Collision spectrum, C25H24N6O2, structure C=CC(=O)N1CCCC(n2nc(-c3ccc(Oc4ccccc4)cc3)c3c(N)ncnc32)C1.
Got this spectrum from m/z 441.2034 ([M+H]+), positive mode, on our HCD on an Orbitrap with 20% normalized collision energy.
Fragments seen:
peak_mz,Intensity,Ion
84.080,4,C5H10N+
138.091,24,C8H12NO+
304.119,8,C17H14N5O+
441.203,100,C25H25N6O2+
